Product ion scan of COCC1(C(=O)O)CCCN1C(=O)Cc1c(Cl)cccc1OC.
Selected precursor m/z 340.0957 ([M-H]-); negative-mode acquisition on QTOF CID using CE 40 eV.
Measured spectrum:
158.0828   1000, 165.9828   439, 181.0064   163, 82.0664   143, 80.0506   32
